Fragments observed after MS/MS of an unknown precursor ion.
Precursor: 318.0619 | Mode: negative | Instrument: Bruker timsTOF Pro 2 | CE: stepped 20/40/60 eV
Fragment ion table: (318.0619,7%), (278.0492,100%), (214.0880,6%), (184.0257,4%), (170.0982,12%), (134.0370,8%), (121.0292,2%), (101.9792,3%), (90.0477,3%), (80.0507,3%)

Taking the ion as [M-H]-, the neutral mass is 318.0619 + 1.0073 = 319.0692 Da.
The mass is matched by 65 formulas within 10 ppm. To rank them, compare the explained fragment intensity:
C13H15F2NO4S +0.6 ppm, 100%
C7H16F2N5O3PS +3.8 ppm, 100%
C9H14F4N3O3P -5.4 ppm, 100%
C8H16ClF2N5O2S +3.3 ppm, 96%
C12H13F3N3O2P -1.8 ppm, 95%
C9H14F4N3O3P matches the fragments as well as C13H15F2NO4S; still, the formula is C13H15F2NO4S (+0.6 ppm, RDBE 6).
Annotated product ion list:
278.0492 C13H12NO4S-, loss of F2H2
184.0257 C5H8F2NO2S-, loss of C8H6O2
134.0370 C8H6O2-, loss of C5H8F2NO2S
90.0477 C7H6-, loss of C6H8F2NO4S
80.0507 C5H6N-, loss of C8H8F2O4S
Proposed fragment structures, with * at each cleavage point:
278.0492 *C1(*)CC(C)(NS(=O)(=O)Cc2ccc(C(=O)O)cc2)C1
184.0257 *S(=O)(=O)NC1(C)CC(F)(F)C1
134.0370 *Cc1ccc(C(=O)O)cc1
90.0477 *Cc1ccc(*)cc1
Output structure CC1(NS(=O)(=O)Cc2ccc(C(=O)O)cc2)CC(F)(F)C1, formula C13H15F2NO4S.
